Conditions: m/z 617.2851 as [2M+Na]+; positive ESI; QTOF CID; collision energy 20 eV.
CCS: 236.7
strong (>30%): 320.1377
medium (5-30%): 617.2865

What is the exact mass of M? 297.1477. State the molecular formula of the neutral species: C17H19N3O2.
